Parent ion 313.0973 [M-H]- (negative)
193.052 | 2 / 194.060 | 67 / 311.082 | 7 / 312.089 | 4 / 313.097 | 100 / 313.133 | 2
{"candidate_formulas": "C10H12F2N8O2 (-1.8 ppm), C20H14N2O2 (-3.0 ppm), C13H19FN4S2 (+3.4 ppm); 27 CHNOPSFCl formulas within 5 ppm", "formula": "C20H14N2O2", "groups": "amide; benzene ring", "smiles": "O=C(Nc1ccccc1)c1ccc2noc(-c3ccccc3)c2c1", "instrument": "Orbitrap ID-X", "collision_energy": "20% (normalized)"}
